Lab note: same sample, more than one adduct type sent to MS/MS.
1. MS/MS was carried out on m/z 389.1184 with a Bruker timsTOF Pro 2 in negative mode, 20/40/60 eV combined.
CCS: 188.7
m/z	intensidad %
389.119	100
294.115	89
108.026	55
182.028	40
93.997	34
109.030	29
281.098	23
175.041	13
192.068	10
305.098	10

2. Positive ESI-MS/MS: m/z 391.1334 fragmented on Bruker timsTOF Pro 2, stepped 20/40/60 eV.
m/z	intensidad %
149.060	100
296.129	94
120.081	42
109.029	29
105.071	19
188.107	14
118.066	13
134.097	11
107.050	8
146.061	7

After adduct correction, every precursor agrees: 390.1257 from 389.1184 as [M-H]-; 390.1261 from 391.1334 as [M+H]+.
Give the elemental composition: C19H22N2O5S. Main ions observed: from the [M-H]- precursor, 294.115 C18H16NO3-; 281.098 C13H17N2O3S-; 182.028 C8H8NO2S-; 109.030 C6H5O2-; 93.997 CH4NO2S-. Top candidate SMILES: c1(CNC(=O)C2Oc3ccccc3OC2C)ccccc1CS(=O)(=O)NC.
